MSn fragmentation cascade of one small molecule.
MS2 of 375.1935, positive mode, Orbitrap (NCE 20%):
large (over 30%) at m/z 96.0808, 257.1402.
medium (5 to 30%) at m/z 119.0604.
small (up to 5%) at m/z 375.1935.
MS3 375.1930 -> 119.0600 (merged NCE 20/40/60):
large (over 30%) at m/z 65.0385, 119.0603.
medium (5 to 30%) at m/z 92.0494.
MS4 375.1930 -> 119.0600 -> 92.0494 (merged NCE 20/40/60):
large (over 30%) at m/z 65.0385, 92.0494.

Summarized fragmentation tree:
C21H23N6O+ -(C14H16N4O)-> C7H7N2+ -(CHN)-> C6H6N+
ADDUCT	[M+H]+
FORMULA	C21H22N6O
CLASS	Benzene and substituted derivatives / N-phenylureas
NAME	Glasdegib
SMILES	CN1CCC(NC(=O)Nc2ccc(C#N)cc2)CC1c1nc2ccccc2[nH]1
